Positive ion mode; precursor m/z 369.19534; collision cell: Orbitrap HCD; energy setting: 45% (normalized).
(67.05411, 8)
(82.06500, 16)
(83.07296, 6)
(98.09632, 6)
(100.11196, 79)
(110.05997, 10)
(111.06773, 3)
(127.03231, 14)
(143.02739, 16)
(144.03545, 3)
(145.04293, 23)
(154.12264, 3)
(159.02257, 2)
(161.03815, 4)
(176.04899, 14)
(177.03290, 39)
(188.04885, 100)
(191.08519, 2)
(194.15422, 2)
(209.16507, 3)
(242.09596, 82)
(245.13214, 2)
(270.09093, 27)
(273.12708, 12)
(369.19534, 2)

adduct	[M+H]+
formula	C17H28N4O3S
smiles	CCn1cnc(S(=O)(=O)N2CCC(C(=O)N3CCC(C)CC3)CC2)c1
